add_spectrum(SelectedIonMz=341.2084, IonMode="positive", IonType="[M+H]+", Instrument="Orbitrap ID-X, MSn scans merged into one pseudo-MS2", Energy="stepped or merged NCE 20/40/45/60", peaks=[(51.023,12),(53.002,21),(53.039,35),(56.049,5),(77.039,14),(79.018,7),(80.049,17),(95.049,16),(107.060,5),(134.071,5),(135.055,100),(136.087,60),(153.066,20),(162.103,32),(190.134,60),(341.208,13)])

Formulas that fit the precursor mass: C18H24N6O (-0.1 ppm), C14H29FN2O6 (+0.5 ppm), C10H26ClFN10 (-1.0 ppm), C10H28N8O3S (+1.8 ppm), C23H26F2 (+2.5 ppm); 18 CHNOPSFCl formulas within 5 ppm
What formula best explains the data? C18H24N6O
For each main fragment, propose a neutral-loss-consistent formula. 190.134 C11H16N3+, 136.087 C7H10N3+, 135.055 C7H7N2O+
Propose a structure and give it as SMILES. CCc1cc(N2CCC(NC(=O)c3cc4n(n3)CCC4)CC2)ncn1
